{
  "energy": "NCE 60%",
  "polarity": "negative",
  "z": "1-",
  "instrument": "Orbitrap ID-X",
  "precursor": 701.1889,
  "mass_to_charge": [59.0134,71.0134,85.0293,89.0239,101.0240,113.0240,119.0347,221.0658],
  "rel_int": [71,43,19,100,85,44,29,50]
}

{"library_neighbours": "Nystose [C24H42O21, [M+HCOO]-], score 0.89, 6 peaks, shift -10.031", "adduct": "[M+Cl]-", "formula": "C24H42O21", "fragments": "221.0658 C8H13O7-, 119.0347 C4H7O4-, 113.0240 C5H5O3-, 101.0240 C4H5O3-, 89.0239 C3H5O3-, 85.0293 C4H5O2-, 71.0134 C3H3O2-, 59.0134 C2H3O2-", "diagnostic_ions": "113.0240 = hexuronic-acid or hexose ring fragment; 59.0134 = acetate or sugar cross-ring ion", "rdbe": "4", "smiles": "OCC1OC(OCC2OC(OCC3OC(OCC4OC(O)C(O)C(O)C4O)C(O)C(O)C3O)C(O)C(O)C2O)C(O)C(O)C1O", "name": "Isomaltotetraose"}
